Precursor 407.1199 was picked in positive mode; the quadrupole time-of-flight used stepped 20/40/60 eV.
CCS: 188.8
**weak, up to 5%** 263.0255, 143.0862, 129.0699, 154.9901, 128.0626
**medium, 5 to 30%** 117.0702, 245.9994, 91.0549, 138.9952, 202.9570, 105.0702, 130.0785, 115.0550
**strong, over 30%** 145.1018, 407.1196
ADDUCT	[M+H]+
FORMULA	C20H23ClN2O3S
SMILES	c1(S(=O)(=O)N(C)C)ccc(Cl)c(C(=O)NCC2CCCc3ccccc32)c1
